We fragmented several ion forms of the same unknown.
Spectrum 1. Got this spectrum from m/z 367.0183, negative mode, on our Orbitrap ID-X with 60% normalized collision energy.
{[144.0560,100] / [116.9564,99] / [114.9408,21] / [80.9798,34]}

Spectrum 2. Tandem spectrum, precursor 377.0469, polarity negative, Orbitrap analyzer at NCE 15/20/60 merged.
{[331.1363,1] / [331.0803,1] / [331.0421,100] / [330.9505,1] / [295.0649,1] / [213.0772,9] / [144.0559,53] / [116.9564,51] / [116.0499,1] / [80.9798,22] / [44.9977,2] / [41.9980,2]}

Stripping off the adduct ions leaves 332.0489 from 367.0183 as [M+Cl]-, 332.0487 from 377.0469 as [M+HCOO]-.
formula: C15H13ClN4OS
fragments: from the [M+Cl]- precursor, 144.0560 C8H6N3-, 116.9564 C4H2ClS-, 114.9408 C4ClS-, 80.9798 C4HS-
smiles: O=C(NCCn1ccc(-c2ccncc2)n1)c1ccc(Cl)s1
